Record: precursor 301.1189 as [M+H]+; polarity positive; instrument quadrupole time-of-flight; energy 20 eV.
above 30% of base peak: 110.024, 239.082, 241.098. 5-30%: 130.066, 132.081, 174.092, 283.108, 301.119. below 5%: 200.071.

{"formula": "C16H16N2O4", "name": "2-[1-(5-methyl-1,3-oxazole-4-carbonyl)-1,2,3,4-tetrahydroquinolin-4-yl]acetic acid", "smiles": "Cc1ocnc1C(=O)N1CCC(CC(=O)O)c2ccccc21"}
